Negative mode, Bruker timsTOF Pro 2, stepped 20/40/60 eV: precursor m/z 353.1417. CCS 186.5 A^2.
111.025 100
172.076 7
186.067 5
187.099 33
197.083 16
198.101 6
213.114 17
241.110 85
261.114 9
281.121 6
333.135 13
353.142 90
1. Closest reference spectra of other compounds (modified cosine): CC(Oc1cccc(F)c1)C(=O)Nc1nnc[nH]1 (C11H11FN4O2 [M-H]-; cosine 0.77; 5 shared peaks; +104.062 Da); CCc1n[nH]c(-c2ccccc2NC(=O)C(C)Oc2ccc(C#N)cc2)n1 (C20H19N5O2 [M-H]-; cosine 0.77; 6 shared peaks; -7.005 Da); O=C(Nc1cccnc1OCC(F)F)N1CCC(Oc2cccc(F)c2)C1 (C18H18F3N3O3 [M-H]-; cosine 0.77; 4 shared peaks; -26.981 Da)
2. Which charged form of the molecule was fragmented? [M-H]-
3. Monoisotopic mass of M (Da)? 354.1492
4. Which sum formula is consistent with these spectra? C19H19FN4O2
5. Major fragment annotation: 241.110 C13H13N4O-, 213.114 C12H13N4-, 197.083 C11H9N4-, 187.099 C10H11N4-, 111.025 C6H4FO-
6. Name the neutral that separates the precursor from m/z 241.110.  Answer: C6H5FO
7. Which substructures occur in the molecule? amide; benzene ring; aryl fluoride
8. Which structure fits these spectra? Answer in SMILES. CCc1nc(-c2ccccc2NC(=O)C(C)Oc2ccccc2F)n[nH]1
